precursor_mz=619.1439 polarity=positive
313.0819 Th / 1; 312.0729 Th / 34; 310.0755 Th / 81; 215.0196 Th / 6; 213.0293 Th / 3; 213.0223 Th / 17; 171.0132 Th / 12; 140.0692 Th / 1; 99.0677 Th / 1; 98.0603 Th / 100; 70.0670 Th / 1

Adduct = [2M+H]+
Formula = C14H13ClFN3O2
Precursor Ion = C28H27Cl2F2N6O4+
Fragments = 310.0755 C14H14ClFN3O2+, 213.0223 C9H7ClFN2O+, 98.0603 C5H8NO+
Smiles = O=C1CCCC(Cc2nc(-c3ccc(Cl)cc3F)no2)N1
Instrument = Bruker timsTOF Pro 2
Collision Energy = 40 eV
Ccs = 228.6
